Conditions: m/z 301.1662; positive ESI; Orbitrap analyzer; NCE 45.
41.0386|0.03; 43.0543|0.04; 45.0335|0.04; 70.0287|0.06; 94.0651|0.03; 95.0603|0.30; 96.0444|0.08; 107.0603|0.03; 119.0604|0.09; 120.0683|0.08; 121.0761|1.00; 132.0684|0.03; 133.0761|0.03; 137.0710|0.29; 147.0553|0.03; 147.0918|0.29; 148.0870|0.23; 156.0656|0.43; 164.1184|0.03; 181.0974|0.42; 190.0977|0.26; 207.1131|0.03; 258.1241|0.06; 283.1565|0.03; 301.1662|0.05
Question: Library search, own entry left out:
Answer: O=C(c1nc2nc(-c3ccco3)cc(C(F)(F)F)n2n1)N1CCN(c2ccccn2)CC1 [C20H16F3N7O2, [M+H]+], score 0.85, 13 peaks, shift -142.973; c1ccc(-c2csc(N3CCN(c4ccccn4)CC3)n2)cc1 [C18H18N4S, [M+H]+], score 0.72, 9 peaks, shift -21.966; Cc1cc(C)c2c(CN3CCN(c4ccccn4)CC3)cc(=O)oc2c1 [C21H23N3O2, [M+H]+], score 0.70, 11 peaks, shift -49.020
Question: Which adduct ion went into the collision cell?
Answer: [M+H]+
Question: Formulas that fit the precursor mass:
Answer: C16H20N4O2 (+1.0 ppm), C16H28OS2 (+2.6 ppm), C11H21ClN8 (+3.8 ppm), C14H25N2O3P (-4.5 ppm); 12 CHNOPSFCl formulas within 5 ppm
Question: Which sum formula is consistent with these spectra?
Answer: C16H20N4O2
Question: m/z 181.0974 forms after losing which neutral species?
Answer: C7H8N2
Question: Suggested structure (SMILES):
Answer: c1(N2CCN(C(=O)c3cc(C(C)C)on3)CC2)ccccn1
